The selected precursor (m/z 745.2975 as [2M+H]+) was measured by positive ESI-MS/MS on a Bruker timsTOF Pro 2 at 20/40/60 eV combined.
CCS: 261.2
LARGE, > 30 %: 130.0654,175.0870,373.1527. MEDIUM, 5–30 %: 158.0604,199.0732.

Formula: C21H19F3N2O
Precursor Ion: C42H39F6N4O2+
Smiles: O=C(Cc1c[nH]c2ccccc12)NC1(c2cccc(C(F)(F)F)c2)CCC1
